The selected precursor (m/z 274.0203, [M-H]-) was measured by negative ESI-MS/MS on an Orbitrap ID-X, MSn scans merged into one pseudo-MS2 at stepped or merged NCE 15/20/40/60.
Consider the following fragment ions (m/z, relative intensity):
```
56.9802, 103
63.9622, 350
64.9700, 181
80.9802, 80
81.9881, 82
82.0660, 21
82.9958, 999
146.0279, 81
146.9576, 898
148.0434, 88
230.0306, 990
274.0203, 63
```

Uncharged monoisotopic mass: 275.0286
Report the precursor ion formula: C10H12NO4S2-
For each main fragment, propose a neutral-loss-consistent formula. 230.0306 C9H12NO2S2-; 146.9576 C4H3O2S2-; 82.9958 C4H3S-
Which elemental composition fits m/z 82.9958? C4H3S-
What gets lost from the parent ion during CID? CO2 (carbon dioxide) to 230.0306
Anyone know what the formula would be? C10H13NO4S2
Unsaturation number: 5
Which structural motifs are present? carboxylic acid, sulfonamide, piperidine, thiophene
Which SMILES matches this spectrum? O=C(O)c1cc(S(=O)(=O)N2CCCCC2)cs1
